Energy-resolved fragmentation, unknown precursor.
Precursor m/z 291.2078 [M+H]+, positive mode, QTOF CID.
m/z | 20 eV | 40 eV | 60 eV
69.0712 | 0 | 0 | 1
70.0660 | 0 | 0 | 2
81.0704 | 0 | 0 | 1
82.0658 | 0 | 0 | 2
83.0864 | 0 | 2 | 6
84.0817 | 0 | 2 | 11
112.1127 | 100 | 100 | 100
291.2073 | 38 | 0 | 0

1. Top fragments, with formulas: 112.1127 C7H14N+; 84.0817 C5H10N+
2. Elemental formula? C17H26N2O2
3. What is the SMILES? COc1ccc(C)cc1NC(=O)CCN1CCCCC1C
4. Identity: N-(2-methoxy-5-methylphenyl)-3-(2-methylpiperidin-1-yl)propanamide
